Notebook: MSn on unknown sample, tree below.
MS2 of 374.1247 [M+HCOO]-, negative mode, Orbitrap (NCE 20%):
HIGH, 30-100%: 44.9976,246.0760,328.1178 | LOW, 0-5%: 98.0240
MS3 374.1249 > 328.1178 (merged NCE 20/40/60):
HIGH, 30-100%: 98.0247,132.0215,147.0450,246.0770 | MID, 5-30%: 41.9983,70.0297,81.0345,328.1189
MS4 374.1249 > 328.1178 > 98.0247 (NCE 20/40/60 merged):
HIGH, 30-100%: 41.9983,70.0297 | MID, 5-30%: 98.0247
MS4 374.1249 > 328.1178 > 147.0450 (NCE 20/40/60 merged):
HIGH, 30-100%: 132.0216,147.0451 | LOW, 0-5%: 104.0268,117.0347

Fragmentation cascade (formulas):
C19H20NO7- -(CH2O2)-> C18H18NO5- -(C14H14O3)-> C4H4NO2-
C19H20NO7- -(CH2O2)-> C18H18NO5- -(C9H11NO3)-> C9H7O2-
formula	C18H19NO5
smiles	COc1cccc2cc(C(=O)NCC(C)(O)Cc3ccco3)oc12
